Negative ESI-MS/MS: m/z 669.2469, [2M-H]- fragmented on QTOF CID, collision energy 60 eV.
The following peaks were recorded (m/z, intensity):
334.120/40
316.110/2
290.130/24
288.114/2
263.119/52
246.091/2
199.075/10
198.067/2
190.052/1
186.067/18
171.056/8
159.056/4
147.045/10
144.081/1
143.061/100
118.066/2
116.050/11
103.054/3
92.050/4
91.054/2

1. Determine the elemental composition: C19H17N3O3
2. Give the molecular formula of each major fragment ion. 334.120 C19H16N3O3-; 290.130 C18H16N3O-; 143.061 C9H7N2-
3. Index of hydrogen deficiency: 13
4. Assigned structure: O=C(NC(Cc1ccccc1)C(=O)O)c1cnn(-c2ccccc2)c1
